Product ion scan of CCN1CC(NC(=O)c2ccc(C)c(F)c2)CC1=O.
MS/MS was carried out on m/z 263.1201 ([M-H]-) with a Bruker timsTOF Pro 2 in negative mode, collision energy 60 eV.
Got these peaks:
[74.0031;3, 89.0395;100, 109.0469;3, 114.0352;71, 134.0426;2]
